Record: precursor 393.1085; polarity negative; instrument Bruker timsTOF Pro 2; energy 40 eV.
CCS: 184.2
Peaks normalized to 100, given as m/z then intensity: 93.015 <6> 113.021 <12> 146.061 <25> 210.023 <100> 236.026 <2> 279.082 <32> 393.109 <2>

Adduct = [M-H]-
Neutral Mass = 394.1163
Precursor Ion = C19H19F2N2O3S-
Formula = C19H20F2N2O3S
Smiles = CC(C)C(NS(=O)(=O)c1ccc2c(c1)C(=O)NCC2)c1ccc(F)cc1F
